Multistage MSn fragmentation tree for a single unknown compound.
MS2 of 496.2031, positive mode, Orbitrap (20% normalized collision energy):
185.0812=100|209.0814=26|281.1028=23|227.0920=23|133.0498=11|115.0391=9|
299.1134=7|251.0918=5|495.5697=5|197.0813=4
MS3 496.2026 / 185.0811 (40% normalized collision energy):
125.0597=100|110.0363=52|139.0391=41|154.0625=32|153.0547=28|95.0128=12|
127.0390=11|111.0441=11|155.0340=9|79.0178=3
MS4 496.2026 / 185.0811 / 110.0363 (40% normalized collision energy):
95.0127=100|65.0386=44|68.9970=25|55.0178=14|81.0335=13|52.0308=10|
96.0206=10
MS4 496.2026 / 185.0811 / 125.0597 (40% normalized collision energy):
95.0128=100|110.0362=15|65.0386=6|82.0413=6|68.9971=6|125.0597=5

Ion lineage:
C20H34NO13+, minus C11H21NO9 gives C9H13O4+, minus C3H7O2 gives C6H6O2+
C20H34NO13+, minus C11H21NO9 gives C9H13O4+, minus C2H4O2 gives C7H9O2+
ADDUCT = [M+NH4]+
FORMULA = C20H30O13
CLASS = Carbohydrates and carbohydrate conjugates
NAME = (2R,3S,4S,5R,6S)-2-[(3,4,5-trihydroxyoxan-2-yl)oxymethyl]-6-(3,4,5-trimethoxyphenoxy)oxane-3,4,5-triol
SMILES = COc1cc(OC2OC(COC3OCC(O)C(O)C3O)C(O)C(O)C2O)cc(OC)c1OC
